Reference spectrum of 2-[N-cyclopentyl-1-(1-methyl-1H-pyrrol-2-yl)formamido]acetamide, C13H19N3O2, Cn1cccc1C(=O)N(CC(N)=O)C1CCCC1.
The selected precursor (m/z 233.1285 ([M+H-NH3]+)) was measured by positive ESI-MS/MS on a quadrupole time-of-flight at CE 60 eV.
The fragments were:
(78.0338, 7), (80.0496, 47), (94.0657, 3), (108.0448, 100)
CCS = 150.7
